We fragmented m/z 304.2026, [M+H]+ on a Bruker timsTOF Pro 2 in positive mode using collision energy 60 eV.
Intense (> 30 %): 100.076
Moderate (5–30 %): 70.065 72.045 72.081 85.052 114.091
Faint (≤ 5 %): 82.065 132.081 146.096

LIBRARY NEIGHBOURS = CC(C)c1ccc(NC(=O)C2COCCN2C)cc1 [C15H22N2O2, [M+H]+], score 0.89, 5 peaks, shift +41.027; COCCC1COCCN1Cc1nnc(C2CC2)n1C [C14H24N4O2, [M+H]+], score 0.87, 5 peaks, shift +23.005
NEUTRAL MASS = 303.1947
CANDIDATE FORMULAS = C10H25N9S (-0.1 ppm), C17H25N3O2 (+2.1 ppm), C16H30ClNO2 (-3.9 ppm); 10 CHNOPSFCl formulas within 10 ppm
FORMULA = C17H25N3O2
DIAGNOSTIC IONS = 100.076 = methylene-morpholinium
SMILES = C(=O)(C(C)NCC1CN(C)CCO1)N1CCc2ccccc21
